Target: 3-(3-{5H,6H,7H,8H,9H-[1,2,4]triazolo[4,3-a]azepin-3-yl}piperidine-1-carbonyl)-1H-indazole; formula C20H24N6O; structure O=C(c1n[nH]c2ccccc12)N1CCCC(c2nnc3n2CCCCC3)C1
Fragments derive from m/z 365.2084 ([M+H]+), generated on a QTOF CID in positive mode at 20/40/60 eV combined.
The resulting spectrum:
Large at m/z 365.2096 221.1767 145.0399.
Medium at m/z 204.1499 192.1498 164.1184 152.1186.
Small at m/z 247.1555 148.0872 136.0872 117.0451 90.0343.
CCS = 190.1
